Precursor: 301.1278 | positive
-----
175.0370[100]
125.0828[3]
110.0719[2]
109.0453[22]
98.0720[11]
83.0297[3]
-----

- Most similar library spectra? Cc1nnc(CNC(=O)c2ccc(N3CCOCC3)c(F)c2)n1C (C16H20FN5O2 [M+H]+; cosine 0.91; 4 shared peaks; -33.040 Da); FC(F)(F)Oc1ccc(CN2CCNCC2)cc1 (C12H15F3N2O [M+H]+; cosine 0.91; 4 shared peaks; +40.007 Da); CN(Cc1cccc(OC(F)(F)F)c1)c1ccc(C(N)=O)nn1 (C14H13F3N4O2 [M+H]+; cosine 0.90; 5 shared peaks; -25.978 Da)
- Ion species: [M+H]+
- Formula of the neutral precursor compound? C13H15F3N4O
- SMILES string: Cc1nc(CCNCc2cccc(OC(F)(F)F)c2)n[nH]1
- Instrument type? Bruker timsTOF Pro 2
- CE: 40 eV
- Collision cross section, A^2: 167.4
